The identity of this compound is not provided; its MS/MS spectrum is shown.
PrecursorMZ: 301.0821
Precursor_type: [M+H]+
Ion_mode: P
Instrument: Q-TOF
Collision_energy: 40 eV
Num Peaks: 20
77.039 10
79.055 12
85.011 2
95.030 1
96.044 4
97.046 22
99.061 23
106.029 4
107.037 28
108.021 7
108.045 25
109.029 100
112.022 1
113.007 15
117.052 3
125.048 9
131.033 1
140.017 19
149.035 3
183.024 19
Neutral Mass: 300.0744
Precursor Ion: C13H15F2N2O2S+
Fragments: 149.035 C7H5N2O2+, 117.052 C6H7F2+, 99.061 C6H8F+
Formula: C13H14F2N2O2S
Smiles: Cc1occc1-c1nnc(SCC2CCC(F)(F)C2)o1
